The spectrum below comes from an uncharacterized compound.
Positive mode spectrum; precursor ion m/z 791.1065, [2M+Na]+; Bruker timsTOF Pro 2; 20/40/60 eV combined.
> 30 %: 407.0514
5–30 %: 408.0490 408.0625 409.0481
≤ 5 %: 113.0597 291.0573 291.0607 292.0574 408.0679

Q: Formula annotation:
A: C19H16N2O3S2
Q: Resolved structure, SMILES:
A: C=CCn1c(SC2CCOC2=O)nc2cc(-c3ccccc3)sc2c1=O
